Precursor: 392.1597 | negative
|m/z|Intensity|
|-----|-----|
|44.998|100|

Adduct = [M+Cl]-
Candidate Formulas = C16H33ClFNO2S (-0.4 ppm), C16H27N3O6 (+0.9 ppm), C17H23N7O2 (-2.9 ppm); 23 CHNOPSFCl formulas within 5 ppm
Formula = C17H23N7O2
Groups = alcohol, pyrrolidine, imidazole, pyrazole, pyrimidine
Smiles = Cc1n[nH]c(C)c1C1CCCN1c1ncnc2c1ncn2C(CO)CO
Instrument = Orbitrap ID-X
Collision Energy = 60% (normalized)
